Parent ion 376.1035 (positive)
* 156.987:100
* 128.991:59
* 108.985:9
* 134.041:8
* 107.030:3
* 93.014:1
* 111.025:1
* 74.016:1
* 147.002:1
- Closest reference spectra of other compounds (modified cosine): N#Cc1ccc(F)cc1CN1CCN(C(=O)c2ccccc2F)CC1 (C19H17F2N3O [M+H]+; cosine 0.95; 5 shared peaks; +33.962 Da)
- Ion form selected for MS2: [M+H]+
- Which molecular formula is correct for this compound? C19H16ClF2N3O
- What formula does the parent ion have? C19H17ClF2N3O+
- Anyone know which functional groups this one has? amide, tertiary amine, nitrile, benzene ring, piperazine, aryl fluoride, aryl chloride
- Annotated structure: N#Cc1cc(F)ccc1CN1CCN(C(=O)c2ccc(F)cc2Cl)CC1
- Instrument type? Bruker timsTOF Pro 2
- Collision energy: 60 eV
- CCS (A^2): 186.7
